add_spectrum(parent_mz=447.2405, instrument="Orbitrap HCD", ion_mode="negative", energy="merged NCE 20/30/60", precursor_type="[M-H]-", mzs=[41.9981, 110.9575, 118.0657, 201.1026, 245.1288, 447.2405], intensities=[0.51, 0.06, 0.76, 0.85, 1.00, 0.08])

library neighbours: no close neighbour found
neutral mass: 448.2474
formula: C26H32N4O3
precursor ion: C26H31N4O3-
diagnostic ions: 41.9981 = cyanate
smiles: C12CCOCC1C(c1ccccc1)CN2C(=O)NC(C)c1ccc(NC(=O)NC2CC2)cc1
